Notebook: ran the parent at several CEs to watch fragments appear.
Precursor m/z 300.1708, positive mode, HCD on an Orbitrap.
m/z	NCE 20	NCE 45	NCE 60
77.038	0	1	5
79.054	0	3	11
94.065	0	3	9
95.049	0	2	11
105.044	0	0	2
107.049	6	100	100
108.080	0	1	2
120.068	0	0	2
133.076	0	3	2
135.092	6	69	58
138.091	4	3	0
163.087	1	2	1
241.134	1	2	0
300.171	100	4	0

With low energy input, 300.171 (C17H22N3O2+) is the prominent product ion; with high energy input, 107.049 (C7H7O+) is.
Question: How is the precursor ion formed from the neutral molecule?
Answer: [M+H]+
Question: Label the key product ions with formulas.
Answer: 135.092 C8H11N2+; 107.049 C7H7O+; 95.049 C6H7O+; 79.054 C6H7+
Question: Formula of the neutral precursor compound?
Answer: C17H21N3O2
Question: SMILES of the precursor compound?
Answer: C1(C(=O)N(C)Cc2cccc(O)c2)CCc2cnn(C)c2C1
